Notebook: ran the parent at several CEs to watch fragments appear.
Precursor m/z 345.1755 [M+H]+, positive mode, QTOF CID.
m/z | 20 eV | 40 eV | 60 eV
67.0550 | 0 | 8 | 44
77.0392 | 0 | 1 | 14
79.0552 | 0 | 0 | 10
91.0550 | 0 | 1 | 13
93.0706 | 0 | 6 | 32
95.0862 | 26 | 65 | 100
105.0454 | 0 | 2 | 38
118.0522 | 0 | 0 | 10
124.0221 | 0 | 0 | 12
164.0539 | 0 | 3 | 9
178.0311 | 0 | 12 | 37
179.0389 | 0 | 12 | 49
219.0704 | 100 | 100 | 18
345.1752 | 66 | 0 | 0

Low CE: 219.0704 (C10H11N4S+) most intense. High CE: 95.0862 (C7H11+) most intense.
- Which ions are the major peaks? 219.0704 C10H11N4S+, 179.0389 C7H7N4S+, 95.0862 C7H11+, 93.0706 C7H9+, 91.0550 C7H7+, 79.0552 C6H7+, 77.0392 C6H5+, 67.0550 C5H7+
- Candidate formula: C18H24N4OS
- Canonical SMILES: C=CCn1c(SCC2(COC)CCCC2)nnc1-c1cccnc1
